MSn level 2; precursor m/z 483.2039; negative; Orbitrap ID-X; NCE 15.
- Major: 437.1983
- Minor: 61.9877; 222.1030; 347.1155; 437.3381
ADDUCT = [M+HCOO]-
FORMULA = C27H26N4O2
SMILES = COCCn1cc(CC(=O)NC(c2ccccc2)c2nc3ccccc3[nH]2)c2ccccc21
